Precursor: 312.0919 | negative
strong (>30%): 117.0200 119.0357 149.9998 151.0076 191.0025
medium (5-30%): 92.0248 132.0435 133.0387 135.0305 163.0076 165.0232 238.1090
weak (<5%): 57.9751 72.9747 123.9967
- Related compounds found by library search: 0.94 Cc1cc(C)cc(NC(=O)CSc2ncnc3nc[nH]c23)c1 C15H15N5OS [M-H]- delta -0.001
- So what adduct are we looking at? [M-H]-
- Determine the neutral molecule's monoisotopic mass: 313.0997
- Formula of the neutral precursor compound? C15H15N5OS
- formula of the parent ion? C15H14N5OS-
- What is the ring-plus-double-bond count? 11
- Predicted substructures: amide; thioether; benzene ring; imidazole; pyrimidine
- Best-matching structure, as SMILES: Cc1cccc(C)c1NC(=O)CSc1ncnc2nc[nH]c12
- MS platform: Orbitrap ID-X
- Energy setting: NCE 60
